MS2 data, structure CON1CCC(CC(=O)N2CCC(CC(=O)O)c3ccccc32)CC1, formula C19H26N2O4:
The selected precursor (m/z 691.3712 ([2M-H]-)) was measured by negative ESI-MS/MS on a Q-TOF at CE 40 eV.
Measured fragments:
- +++ > 30 %: 345.183
- ++ 5–30 %: 190.087 301.192
CCS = 262.2
